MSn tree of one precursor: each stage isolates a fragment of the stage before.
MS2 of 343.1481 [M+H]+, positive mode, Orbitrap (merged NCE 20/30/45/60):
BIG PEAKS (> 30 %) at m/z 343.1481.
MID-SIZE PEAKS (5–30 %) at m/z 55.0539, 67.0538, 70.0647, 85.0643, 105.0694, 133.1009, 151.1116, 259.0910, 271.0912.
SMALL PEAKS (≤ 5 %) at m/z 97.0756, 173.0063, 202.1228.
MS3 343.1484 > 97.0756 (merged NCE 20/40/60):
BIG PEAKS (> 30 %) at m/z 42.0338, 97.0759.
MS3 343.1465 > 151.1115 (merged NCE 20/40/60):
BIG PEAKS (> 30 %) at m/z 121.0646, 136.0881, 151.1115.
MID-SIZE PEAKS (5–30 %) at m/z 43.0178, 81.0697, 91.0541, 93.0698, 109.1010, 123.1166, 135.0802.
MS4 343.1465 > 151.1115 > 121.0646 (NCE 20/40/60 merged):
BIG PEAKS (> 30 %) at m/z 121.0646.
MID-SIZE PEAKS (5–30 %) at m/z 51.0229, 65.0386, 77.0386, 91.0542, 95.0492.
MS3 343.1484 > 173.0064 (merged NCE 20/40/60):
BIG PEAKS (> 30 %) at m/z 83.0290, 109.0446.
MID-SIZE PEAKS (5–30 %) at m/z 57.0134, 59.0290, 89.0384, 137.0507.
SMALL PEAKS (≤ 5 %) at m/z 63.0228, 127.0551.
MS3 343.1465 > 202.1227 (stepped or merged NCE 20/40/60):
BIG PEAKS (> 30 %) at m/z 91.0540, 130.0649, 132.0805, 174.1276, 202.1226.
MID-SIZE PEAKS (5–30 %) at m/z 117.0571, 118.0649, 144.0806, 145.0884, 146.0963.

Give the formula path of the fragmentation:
C16H24FN2O3S+ -(C11H15FO3S)-> C5H9N2+
C16H24FN2O3S+ -(C9H18N2O)-> C7H6FO2S+
1. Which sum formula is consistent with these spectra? C16H23FN2O3S
2. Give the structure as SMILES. Cc1cc(F)ccc1S(=O)(=O)NC1CCN(C2CCOCC2)C1
